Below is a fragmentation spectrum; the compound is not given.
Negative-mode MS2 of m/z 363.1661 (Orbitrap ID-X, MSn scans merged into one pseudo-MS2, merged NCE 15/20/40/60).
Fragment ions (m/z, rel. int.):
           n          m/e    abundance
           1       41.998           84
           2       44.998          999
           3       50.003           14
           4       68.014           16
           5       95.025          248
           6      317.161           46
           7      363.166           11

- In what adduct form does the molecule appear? [M+HCOO]-
- Parent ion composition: C17H23N4O5-
- Which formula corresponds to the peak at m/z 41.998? CNO-
- Which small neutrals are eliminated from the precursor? CH2O2 (formic acid from the adduct) to 317.161
- Can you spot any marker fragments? 41.998 = cyanate
- State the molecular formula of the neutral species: C16H22N4O3
- Which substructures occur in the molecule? amide; lactam; pyrimidine
- Please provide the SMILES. C1(C(=O)NC2CCC(Oc3ncccn3)CC2)CC(=O)N(C)C1
